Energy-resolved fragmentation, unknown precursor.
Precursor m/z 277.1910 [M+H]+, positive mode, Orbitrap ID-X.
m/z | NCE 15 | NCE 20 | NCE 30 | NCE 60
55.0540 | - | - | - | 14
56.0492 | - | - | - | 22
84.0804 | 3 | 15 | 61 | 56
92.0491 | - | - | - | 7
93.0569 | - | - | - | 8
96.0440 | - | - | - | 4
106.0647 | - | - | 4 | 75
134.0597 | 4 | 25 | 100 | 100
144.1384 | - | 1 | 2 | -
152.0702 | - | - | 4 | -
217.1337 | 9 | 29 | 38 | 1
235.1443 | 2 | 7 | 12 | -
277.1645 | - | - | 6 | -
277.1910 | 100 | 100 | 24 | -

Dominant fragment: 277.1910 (C16H25N2O2+) at low energy, 134.0597 (C8H8NO+) at high energy.
Fragments	235.1443 C13H19N2O2+; 217.1337 C13H17N2O+; 134.0597 C8H8NO+; 106.0647 C7H8N+; 84.0804 C5H10N+; 56.0492 C3H6N+; 55.0540 C4H7+
Formula	C16H24N2O2
Smiles	CC(C)OC1CCN(C(=O)CCc2cccnc2)CC1
